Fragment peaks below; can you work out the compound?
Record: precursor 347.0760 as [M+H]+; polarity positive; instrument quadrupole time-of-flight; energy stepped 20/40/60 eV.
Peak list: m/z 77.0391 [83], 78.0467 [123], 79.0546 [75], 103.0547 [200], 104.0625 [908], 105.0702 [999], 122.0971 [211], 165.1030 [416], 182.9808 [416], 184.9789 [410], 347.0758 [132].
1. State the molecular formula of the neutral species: C17H19BrN2O
2. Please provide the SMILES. O=C(NCCc1ccccc1)NC(C)c1ccc(Br)cc1
